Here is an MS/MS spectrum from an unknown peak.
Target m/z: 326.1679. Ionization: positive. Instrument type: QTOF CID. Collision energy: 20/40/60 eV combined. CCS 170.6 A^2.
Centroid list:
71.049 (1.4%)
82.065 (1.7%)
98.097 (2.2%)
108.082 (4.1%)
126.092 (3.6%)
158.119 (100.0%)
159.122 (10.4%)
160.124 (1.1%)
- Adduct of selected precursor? [M+H]+
- Neutral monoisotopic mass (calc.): 325.1602
- Can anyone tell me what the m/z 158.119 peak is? C8H16NO2+
- Which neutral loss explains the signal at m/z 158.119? C8H6F2N2
- Which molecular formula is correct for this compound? C16H21F2N3O2
- Which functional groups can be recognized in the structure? alcohol; methoxy; tertiary amine; benzene ring; pyrrolidine; imidazole
- In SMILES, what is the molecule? COCC1CC(O)CN1C(C)c1nc2ccccc2n1C(F)F
- Common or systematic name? rac-(3R,5R)-1-{1-[1-(difluoromethyl)-1H-1,3-benzodiazol-2-yl]ethyl}-5-(methoxymethyl)pyrrolidin-3-ol
